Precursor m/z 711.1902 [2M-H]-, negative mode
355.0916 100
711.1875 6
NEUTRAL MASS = 356.0984
FORMULA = C16H15F3N2O4
RDBE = 9
INSTRUMENT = Bruker timsTOF Pro 2
COLLISION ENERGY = 20 eV
CCS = 248.3
